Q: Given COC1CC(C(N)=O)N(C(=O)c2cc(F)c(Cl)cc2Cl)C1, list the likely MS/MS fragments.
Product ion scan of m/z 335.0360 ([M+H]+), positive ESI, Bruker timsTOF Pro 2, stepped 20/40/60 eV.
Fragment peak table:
m/e:
162.9520 190.9467 290.0148
height:
228 1000 491
ann:
[C6H2Cl2F+] [C7H2Cl2FO+] [C12H11Cl2FNO2+]
